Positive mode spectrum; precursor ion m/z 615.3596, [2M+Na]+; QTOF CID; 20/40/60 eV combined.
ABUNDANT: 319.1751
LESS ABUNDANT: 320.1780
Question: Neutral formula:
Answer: C14H24N4O3
